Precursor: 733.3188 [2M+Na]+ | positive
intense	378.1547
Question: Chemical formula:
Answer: C18H21N5O3
Question: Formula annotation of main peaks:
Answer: 378.1547 C18H21N5NaO3+
Question: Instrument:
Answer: Bruker timsTOF Pro 2
Question: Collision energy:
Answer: stepped 20/40/60 eV
Question: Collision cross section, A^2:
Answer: 273.0
